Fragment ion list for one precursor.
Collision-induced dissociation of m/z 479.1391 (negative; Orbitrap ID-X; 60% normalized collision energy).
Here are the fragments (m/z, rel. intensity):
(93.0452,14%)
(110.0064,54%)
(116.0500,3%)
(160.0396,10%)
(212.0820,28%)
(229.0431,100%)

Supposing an [M+HCOO]- ion, M works out to 479.1391 - 44.9982 = 434.1409 Da.
Accurate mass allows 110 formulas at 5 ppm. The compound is C23H22N4O3S (-0.8 ppm, 15 rings plus double bonds).
Fragment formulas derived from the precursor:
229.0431 C12H9N2OS-, loss of C12H14N2O4
110.0064 C5H4NS-, loss of C19H19N3O5
93.0452 C5H5N2-, loss of C19H18N2O5S
Fragmentation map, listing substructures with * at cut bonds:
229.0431 *Sc1ccc(C(=O)Nc2ccccc2)cn1
110.0064 *Sc1ccc(*)cn1
Assigned: N-PHENYL-6-({2-[2-(PHENYLFORMAMIDO)ACETAMIDO]ETHYL}SULFANYL)PYRIDINE-3-CARBOXAMIDE / C23H22N4O3S / O=C(CNC(=O)c1ccccc1)NCCSc1ccc(C(=O)Nc2ccccc2)cn1
